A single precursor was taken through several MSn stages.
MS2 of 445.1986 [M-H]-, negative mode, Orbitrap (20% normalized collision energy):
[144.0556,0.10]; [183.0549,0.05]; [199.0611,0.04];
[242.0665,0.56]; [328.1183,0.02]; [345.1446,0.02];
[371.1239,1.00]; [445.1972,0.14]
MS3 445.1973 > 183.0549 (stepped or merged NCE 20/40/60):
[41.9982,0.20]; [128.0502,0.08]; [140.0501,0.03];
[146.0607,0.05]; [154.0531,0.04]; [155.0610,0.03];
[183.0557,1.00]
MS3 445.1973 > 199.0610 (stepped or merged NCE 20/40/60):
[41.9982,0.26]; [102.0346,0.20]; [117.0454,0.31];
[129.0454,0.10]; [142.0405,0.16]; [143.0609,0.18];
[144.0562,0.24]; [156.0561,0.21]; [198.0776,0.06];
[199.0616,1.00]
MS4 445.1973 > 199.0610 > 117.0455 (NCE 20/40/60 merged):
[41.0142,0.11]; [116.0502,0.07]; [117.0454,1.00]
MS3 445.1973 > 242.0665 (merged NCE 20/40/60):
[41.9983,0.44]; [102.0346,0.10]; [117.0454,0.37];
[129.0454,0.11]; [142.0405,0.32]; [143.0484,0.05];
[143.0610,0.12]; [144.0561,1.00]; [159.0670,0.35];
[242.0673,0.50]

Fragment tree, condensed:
C24H25N6O3- -(C14H18N2O2)-> C10H7N4O-
C24H25N6O3- -(C13H17NO)-> C11H8N5O2-
1. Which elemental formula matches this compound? C24H26N6O3
2. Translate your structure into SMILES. CC(C)(C)OC(=O)NC(Cc1c[nH]c2ccccc12)C(=O)NNc1ncnc2ccccc12
